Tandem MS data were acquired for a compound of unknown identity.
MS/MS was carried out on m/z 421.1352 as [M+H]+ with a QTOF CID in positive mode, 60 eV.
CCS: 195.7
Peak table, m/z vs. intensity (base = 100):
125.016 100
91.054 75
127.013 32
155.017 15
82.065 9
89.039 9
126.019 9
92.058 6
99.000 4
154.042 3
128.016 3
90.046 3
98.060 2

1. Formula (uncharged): C21H25ClN2O3S
2. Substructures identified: amide; sulfonamide; benzene ring; piperidine; aryl chloride
3. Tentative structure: Cc1ccc(S(=O)(=O)N2CCC(C(=O)N(C)Cc3ccc(Cl)cc3)CC2)cc1
